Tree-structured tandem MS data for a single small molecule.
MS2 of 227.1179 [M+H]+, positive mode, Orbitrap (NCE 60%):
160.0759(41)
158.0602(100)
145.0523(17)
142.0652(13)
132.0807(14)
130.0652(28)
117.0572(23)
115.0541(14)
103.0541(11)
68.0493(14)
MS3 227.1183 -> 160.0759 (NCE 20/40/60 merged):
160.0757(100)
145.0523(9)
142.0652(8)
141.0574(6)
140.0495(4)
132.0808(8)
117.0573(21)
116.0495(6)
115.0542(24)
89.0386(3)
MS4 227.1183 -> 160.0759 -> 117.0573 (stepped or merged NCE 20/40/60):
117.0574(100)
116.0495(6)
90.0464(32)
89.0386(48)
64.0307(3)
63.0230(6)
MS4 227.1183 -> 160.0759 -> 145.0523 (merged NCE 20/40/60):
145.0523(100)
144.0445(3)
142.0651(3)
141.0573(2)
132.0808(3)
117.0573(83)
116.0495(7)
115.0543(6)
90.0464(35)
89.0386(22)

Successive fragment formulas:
C14H15N2O+ -(C4H5N)-> C10H10NO+ -(C2H3O)-> C8H7N+
C14H15N2O+ -(C4H5N)-> C10H10NO+ -(CH3)-> C9H7NO+
Question: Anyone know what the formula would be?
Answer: C14H14N2O
Question: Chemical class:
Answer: 8-hydroxyquinolines
Question: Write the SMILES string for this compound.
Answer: C#CCN(C)Cc1ccc(O)c2ncccc12
